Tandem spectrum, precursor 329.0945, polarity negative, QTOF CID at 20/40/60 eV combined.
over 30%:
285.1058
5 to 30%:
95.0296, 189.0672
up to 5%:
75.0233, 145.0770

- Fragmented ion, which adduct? [M-H]-
- Which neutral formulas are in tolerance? C17H15FN2O4 (+0.6 ppm), C9H19FN4O6S (+2.6 ppm), C17H18ClF3O (+5.9 ppm); 77 CHNOPSFCl formulas within 10 ppm
- Give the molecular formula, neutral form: C17H15FN2O4
- For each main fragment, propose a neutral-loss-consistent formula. 285.1058 C16H14FN2O2-, 189.0672 C10H9N2O2-, 95.0296 C6H4F-
- Structure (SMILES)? c1(C(=O)Nc2cccc(CNC(=O)CC(=O)O)c2)cccc(F)c1
